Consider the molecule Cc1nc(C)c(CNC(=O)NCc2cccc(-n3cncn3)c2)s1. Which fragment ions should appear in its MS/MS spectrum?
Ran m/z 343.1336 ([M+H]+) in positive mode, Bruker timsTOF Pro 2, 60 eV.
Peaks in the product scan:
126.0375	999
114.0375	870
85.0107	670
127.0448	470
169.0434	355
201.0779	319
158.0711	211
159.0789	205
73.0106	176
131.0609	125
89.0389	98
